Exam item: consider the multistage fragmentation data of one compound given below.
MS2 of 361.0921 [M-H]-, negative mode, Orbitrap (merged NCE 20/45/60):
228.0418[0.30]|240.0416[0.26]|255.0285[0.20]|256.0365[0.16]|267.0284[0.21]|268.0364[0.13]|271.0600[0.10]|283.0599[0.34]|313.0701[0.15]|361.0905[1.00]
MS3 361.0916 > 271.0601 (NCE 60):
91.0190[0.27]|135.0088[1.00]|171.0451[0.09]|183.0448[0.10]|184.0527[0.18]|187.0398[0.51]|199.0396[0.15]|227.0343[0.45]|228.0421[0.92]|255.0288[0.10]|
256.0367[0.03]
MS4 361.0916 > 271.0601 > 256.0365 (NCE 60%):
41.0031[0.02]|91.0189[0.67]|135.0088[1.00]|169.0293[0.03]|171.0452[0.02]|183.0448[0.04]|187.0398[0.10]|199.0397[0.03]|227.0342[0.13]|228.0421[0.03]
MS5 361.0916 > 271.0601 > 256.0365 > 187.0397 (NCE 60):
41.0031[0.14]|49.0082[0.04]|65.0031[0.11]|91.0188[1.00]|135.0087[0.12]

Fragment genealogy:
C18H17O8- -(C3H6O3)-> C15H11O5- -(CH3)-> C14H8O5-
What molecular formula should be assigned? C18H18O8. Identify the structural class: 1-benzopyrans. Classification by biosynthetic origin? Polyketides; Xanthones. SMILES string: COc1cc(O)c(C(CO)C(O)CO)c2oc3cccc(O)c3c(=O)c12. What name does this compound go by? Secosterigmatocystin. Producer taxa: Bipolaris sorokiniana, Aspergillus nidulans.
